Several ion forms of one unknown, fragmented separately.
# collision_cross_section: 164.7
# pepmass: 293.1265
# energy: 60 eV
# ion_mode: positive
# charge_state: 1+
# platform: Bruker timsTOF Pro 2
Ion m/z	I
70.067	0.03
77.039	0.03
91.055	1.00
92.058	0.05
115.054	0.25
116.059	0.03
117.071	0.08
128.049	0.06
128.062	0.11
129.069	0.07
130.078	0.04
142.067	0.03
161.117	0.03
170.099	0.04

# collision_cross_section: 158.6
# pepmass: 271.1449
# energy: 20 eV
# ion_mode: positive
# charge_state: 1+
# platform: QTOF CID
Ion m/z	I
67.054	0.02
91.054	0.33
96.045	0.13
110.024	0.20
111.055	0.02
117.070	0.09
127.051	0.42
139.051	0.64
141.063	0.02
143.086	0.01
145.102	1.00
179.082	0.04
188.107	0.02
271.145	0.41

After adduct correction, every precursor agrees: 270.1373 from 293.1265 as [M+Na]+, 270.1376 from 271.1449 as [M+H]+.
Formula: C16H18N2O2
Fragments: from the [M+H]+ precursor, 145.102 C11H13+; 139.051 C6H7N2O2+; 127.051 C5H7N2O2+; 110.024 C5H4NO2+; 91.054 C7H7+
Smiles: Cc1cc(C(=O)N2CCCC2Cc2ccccc2)no1
Name: 3-(2-benzylpyrrolidine-1-carbonyl)-5-methyl-1,2-oxazole
